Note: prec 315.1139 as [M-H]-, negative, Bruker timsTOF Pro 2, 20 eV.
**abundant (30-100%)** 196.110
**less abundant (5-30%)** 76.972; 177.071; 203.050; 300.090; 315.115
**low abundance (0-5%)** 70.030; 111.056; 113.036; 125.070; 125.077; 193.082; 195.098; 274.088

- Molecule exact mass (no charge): 316.1205
- Give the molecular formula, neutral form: C12H20N4O4S
- What's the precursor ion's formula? C12H19N4O4S-
- Product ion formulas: 300.090 C11H16N4O4S-, 274.088 C10H16N3O4S-, 203.050 C7H11N2O3S-, 196.110 C9H14N3O2-, 177.071 C6H13N2O2S-, 111.056 C5H7N2O-, 76.972 CHO2S-
- Identify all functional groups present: sulfonamide; urea; pyrrolidine
- Deduced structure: N1(S(C)(=O)=O)CCCC1CNC(=O)Nc1c(C)noc1C
